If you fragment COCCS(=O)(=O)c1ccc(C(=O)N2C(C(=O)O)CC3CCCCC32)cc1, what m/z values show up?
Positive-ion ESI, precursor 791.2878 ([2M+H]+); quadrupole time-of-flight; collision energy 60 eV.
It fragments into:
s [>30%] | 227.0382 [C10H11O4S+] 350.1425 [C18H24NO4S+]
m [5-30%] | 124.1124 [C8H14N+] 244.0640 [C10H14NO4S+]
